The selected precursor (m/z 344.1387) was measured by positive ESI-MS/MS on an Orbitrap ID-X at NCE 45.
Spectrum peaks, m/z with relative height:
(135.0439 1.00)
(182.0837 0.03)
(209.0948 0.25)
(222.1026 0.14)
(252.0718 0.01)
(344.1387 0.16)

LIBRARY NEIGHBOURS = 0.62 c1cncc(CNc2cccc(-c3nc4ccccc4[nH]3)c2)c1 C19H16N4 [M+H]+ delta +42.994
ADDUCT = [M+H]+
FORMULA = C21H17N3O2
PRECURSOR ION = C21H18N3O2+
SMILES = c1cc(NCc2ccc3c(c2)OCO3)cc(-c2nc3ccccc3[nH]2)c1
